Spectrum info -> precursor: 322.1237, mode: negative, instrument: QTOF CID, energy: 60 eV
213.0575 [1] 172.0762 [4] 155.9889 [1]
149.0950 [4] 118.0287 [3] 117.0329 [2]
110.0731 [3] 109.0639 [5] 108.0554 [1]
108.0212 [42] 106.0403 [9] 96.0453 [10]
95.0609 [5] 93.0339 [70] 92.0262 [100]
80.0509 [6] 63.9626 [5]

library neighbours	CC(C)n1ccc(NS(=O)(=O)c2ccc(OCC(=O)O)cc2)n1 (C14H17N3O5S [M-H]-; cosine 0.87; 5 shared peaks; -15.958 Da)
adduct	[M-H]-
formula	C15H21N3O3S
fragments	93.0339 C6H5O-; 92.0262 C4H2N3-; 80.0509 C5H6N-
rdbe	7
name	N-(3,4-dimethyl-1H-pyrazol-5-yl)-4-(2-methylpropoxy)benzene-1-sulfonamide
smiles	Cc1n[nH]c(NS(=O)(=O)c2ccc(OCC(C)C)cc2)c1C
